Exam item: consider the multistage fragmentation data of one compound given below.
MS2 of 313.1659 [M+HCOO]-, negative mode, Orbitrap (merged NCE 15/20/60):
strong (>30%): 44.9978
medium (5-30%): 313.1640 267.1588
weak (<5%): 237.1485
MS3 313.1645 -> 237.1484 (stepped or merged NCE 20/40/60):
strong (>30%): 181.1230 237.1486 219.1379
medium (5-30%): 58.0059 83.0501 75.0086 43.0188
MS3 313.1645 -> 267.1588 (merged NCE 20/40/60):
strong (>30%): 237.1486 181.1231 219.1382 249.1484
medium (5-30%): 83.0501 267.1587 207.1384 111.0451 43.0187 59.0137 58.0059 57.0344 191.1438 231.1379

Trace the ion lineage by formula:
C16H25O6- -(C2H4O3)-> C14H21O3-
C16H25O6- -(CH2O2)-> C15H23O4-
What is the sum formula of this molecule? C15H24O4. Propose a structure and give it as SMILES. CC1(C)CC2C(C1)C1(C)CC13C(O)OCC3(O)C2O.
